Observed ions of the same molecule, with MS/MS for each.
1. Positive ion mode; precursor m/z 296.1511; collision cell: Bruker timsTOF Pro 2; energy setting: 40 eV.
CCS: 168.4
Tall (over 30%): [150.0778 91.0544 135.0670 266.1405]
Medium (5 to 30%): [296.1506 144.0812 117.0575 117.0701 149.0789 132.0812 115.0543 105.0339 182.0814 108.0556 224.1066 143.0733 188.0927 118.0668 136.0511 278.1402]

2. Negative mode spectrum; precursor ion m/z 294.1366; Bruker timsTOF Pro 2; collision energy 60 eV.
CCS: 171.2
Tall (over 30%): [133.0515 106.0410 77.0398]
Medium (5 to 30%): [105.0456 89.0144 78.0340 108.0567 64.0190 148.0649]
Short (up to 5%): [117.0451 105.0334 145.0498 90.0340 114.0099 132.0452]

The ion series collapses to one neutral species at 295.1438 from 296.1511 as [M+H]+; 295.1439 from 294.1366 as [M-H]-.
formula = C16H17N5O
fragments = from the [M+H]+ precursor, 266.1405 C15H16N5+; 150.0778 C6H8N5+; 144.0812 C10H10N+; 135.0670 C6H7N4+; 91.0544 C7H7+
smiles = Cc1nnc2ccc(NC3CCOC3c3ccccc3)nn12
